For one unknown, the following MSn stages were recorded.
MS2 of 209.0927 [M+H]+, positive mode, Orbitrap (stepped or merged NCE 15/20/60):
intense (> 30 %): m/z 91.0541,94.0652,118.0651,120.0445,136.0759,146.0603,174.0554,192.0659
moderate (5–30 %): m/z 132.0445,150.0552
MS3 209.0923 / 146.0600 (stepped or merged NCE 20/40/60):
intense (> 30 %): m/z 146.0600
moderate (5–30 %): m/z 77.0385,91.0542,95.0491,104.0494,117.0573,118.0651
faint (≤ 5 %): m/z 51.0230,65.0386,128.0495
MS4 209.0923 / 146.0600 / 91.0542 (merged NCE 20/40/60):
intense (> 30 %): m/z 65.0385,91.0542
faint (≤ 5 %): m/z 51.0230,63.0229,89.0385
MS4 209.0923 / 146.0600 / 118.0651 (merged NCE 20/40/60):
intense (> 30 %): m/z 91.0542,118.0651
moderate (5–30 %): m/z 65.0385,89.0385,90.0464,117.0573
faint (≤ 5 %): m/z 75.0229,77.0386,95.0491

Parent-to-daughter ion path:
C10H13N2O3+, minus CH5NO2 gives C9H8NO+, minus C2HNO gives C7H7+
C10H13N2O3+, minus CH5NO2 gives C9H8NO+, minus CO gives C8H8N+
{"formula": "C10H12N2O3", "np_class": "Amino acids and Peptides > Small peptides > Aminoacids", "smiles": "Nc1ccccc1C(=O)CC(N)C(=O)O", "reported_from": "Homo sapiens"}
